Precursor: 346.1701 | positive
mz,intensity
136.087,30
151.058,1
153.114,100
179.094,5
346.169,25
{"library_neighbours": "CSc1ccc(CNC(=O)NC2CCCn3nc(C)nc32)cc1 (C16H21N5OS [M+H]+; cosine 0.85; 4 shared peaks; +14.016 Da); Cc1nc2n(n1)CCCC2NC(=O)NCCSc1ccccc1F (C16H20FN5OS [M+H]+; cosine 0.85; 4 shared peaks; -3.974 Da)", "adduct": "[M+H]+", "candidate_formulas": "C17H23N5OS (+1.4 ppm), C15H30Cl2FNO2 (-2.7 ppm), C14H21F6N3 (-3.3 ppm), C9H27N7O3S2 (+3.3 ppm), C17H28FNOS2 (+9.2 ppm); 46 CHNOPSFCl formulas within 10 ppm", "formula": "C17H23N5OS", "fragments": "179.094 C8H11N4O+; 153.114 C7H13N4+; 136.087 C7H10N3+", "smiles": "n1c(C)nc2n1CCCC2NC(=O)NCCSc1ccc(C)cc1", "instrument": "Bruker timsTOF Pro 2", "collision_energy": "20 eV", "ccs": "178.2"}
